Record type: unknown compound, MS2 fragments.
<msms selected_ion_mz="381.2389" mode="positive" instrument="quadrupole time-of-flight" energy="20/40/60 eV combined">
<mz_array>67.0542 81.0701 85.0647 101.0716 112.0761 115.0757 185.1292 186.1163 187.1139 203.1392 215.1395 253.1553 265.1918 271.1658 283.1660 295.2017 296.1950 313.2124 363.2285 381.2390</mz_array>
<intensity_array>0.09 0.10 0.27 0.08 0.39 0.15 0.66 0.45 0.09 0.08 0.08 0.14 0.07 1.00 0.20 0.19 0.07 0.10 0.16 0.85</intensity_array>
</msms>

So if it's [M+H]+, the molecule itself is 381.2389 - 1.0073 = 380.2316 Da.
Q: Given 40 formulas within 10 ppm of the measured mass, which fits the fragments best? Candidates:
C20H32N2O5 +1.3 ppm, 98%
C14H33N6O4P +4.0 ppm, 88%
C13H29FN8O4 +5.4 ppm, 95%
Selected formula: C20H32N2O5 (error +1.3 ppm, RDBE 6).
Fragment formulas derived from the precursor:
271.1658 C13H23N2O4+, loss of C7H10O
186.1163 C12H14N2+, loss of C8H19O5
185.1292 C9H17N2O2+, loss of C11H16O3
112.0761 C6H10NO+, loss of C14H23NO4
85.0647 C5H9O+, loss of C15H24N2O4
Best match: O=C(COCC1CCCO1)N1CCN(C(=O)C2CC2)C2(CCOCC2)CC1 [C20H32N2O5]
